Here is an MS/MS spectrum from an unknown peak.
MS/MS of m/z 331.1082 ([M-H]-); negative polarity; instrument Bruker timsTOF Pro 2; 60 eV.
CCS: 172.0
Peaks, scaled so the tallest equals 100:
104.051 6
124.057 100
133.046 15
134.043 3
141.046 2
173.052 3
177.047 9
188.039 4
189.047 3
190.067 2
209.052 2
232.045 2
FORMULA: C15H16F4N2O2
GROUPS: amide, benzene ring, trifluoromethyl, aryl fluoride
SMILES: Cc1c(F)cc(C(=O)NCC(F)(F)F)cc1NC(=O)C1CC1C
NAME: 3-fluoro-4-methyl-5-(2-methylcyclopropaneamido)-N-(2,2,2-trifluoroethyl)benzamide
